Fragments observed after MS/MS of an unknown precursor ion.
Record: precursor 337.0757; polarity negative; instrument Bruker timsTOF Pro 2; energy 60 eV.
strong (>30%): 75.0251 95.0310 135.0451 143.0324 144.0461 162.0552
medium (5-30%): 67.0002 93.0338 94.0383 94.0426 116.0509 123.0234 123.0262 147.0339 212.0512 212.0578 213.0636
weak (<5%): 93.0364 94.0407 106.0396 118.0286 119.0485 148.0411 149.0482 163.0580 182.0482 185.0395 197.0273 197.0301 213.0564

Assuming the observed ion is [M-H]-, M is 337.0757 + 1.0073 = 338.0830 Da.
Taking C14H12F2N4O4 from the 106 candidates at 10 ppm (+0.9 ppm error, RDBE 10).
How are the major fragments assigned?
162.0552 C9H8NO2-, loss of C5H3F2N3O2
143.0324 C7H5F2O-, loss of C7H6N4O3
135.0451 C8H7O2-, loss of C6H4F2N4O2
116.0509 C8H6N-, loss of C6H5F2N3O4
93.0338 C6H5O-, loss of C8H6F2N4O3
67.0002 CHF2O-, loss of C13H10N4O3
Each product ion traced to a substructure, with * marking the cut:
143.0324 *c1cccc(OC(F)F)c1
93.0338 *Oc1cccc(*)c1
67.0002 *OC(F)F
In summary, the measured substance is O=C(O)C1Cn2cnnc2CN1C(=O)c1cccc(OC(F)F)c1, of composition C14H12F2N4O4.
